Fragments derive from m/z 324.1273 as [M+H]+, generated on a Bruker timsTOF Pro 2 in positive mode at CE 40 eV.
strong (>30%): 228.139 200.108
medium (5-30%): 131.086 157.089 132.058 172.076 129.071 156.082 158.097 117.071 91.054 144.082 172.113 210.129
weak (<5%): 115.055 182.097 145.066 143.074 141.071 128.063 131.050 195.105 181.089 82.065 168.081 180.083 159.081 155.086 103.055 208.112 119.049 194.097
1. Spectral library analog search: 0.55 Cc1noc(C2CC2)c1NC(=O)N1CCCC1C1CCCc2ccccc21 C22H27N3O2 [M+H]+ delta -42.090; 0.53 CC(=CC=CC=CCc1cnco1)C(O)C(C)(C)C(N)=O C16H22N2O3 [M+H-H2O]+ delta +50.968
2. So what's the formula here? C16H21NO4S
3. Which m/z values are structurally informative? 91.054 = benzyl/tropylium
4. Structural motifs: methoxy, sulfonamide, benzene ring, pyrrolidine
5. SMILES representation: O=S(=O)(N1CCC2(C1)OCc1ccccc12)C1(COC)CC1
